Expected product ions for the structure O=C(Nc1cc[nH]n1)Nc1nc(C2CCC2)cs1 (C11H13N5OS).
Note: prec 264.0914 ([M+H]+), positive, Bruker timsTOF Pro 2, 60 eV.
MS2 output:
153.0127 70 C6H5N2OS+
127.0334 100 C5H7N2S+
126.0016 11
125.0178 2 C5H5N2S+
110.0356 52 C4H4N3O+
100.0226 6
85.0117 37
84.0566 9 C3H6N3+
82.0410 19 C3H4N3+
